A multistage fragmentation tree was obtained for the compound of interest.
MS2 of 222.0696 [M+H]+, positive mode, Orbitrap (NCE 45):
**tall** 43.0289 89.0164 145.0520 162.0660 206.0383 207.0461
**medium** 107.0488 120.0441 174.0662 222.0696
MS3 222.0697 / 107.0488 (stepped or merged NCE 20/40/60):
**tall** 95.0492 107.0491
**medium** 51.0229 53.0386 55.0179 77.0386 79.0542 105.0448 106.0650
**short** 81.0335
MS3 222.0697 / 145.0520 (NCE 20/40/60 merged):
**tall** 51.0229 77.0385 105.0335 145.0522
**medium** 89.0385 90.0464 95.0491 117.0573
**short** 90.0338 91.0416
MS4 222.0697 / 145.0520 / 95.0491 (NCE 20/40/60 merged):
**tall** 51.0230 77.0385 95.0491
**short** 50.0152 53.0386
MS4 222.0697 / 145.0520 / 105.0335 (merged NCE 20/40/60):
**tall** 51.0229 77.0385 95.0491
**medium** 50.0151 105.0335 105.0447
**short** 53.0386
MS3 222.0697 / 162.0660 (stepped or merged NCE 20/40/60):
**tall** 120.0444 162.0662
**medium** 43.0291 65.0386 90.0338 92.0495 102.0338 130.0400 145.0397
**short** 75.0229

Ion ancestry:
C10H12N3OS+, minus C3H5N3S gives C7H7O+
C10H12N3OS+, minus C2H4S gives C8H8N3O+
1. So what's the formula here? C10H11N3OS
2. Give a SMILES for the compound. COc1ccccc1-c1nc(SC)n[nH]1
